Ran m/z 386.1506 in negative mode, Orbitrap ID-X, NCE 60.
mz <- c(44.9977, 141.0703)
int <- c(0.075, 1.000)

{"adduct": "[M+HCOO]-", "formula": "C22H19N3O", "precursor_ion": "C23H20N3O3-", "fragments": "141.0703 C11H9-", "groups": "amide; benzene ring", "smiles": "Cc1nc2ccc(NC(=O)Cc3cccc4ccccc34)cc2nc1C"}
